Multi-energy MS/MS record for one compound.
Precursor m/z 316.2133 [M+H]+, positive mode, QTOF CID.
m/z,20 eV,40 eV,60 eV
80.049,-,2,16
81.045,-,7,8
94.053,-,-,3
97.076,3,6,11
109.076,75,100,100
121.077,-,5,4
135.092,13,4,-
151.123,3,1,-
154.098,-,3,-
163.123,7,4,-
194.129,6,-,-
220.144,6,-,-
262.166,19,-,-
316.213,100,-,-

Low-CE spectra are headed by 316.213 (C17H26N5O+); high-CE spectra are headed by 109.076 (C6H9N2+).
FORMULA	C17H25N5O
SMILES	Cc1c(CNC2CCOC2c2cnn(CC3CC3)c2)cnn1C
